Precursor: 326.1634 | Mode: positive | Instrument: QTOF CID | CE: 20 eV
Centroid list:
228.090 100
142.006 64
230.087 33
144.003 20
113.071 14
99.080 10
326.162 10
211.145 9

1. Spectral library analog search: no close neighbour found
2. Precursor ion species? [M+H]+
3. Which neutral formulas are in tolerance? C16H24ClN3O2 (+1.3 ppm), C12H17F2N9 (-4.2 ppm), C13H28ClN3O2S (-9.1 ppm); 32 CHNOPSFCl formulas within 10 ppm
4. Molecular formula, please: C16H24ClN3O2
5. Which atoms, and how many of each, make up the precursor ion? C16H25ClN3O2+
6. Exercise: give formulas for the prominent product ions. 228.090 C10H15ClN3O+, 142.006 C6H5ClNO+, 113.071 C5H9N2O+
7. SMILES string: Cn1cc(Cl)cc1C(=O)N1CCN(C(=O)CC(C)(C)C)CC1
